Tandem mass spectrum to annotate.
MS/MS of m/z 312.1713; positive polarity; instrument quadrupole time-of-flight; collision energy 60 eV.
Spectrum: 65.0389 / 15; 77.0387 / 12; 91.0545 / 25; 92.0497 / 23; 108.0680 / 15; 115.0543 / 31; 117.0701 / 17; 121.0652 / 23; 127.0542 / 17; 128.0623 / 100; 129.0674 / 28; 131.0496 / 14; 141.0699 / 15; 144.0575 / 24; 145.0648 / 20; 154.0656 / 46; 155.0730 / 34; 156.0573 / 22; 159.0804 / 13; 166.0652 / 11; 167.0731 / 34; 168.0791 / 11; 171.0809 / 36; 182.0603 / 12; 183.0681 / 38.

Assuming [M+H]+, what neutral mass results? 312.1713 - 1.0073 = 311.1640 Da.
Candidates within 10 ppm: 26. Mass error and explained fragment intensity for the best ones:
C18H21N3O2 +2.1 ppm, 94%
C8H19F2N9O2 +3.4 ppm, 61%
C13H22ClN7 +4.8 ppm, 69%
C11H18FN9O +7.0 ppm, 87%
Chosen: C18H21N3O2. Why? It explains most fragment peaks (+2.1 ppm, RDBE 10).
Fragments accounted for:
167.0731 C12H9N+, loss of C6H13N2O2
155.0730 C11H9N+, loss of C7H13N2O2
154.0656 C11H8N+, loss of C7H14N2O2
128.0623 C10H8+, loss of C8H14N3O2
115.0543 C9H7+, loss of C9H15N3O2
Verdict: COc1ccc(C2CCCN2C(=O)c2ccnc(CN)c2)cc1 (formula C18H21N3O2).
